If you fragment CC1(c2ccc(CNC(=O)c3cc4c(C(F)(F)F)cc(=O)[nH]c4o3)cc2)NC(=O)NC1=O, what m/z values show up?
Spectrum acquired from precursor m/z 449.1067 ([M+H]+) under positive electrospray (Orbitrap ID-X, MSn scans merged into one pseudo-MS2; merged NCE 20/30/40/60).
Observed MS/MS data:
(79.054) 7 (C6H7+)
(90.046) 7
(91.054) 7 (C7H7+)
(103.054) 4 (C8H7+)
(105.070) 58 (C8H9+)
(115.054) 8 (C9H7+)
(117.057) 14
(117.070) 7 (C9H9+)
(131.049) 4 (C9H7O+)
(132.044) 5 (C8H6NO+)
(132.081) 38 (C9H10N+)
(145.052) 8
(146.021) 5
(160.076) 100 (C10H10NO+)
(203.081) 48 (C11H11N2O2+)
(230.006) 5 (C9H3F3NO3+)
